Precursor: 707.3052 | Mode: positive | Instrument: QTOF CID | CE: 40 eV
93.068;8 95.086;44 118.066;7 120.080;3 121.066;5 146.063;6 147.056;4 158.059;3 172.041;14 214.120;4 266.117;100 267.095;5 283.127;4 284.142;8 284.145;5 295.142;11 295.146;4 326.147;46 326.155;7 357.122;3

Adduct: [2M+H]+
Formula: C18H19N5O3
Fragments: 266.117 C17H16NO2+, 172.041 C10H6NO2+, 118.066 C8H8N+, 95.086 C7H11+, 93.068 C7H9+
Smiles: C#CCCC1(CCC(=O)Nc2ccc(C3CC(=O)NC(=O)N3)cc2)N=N1
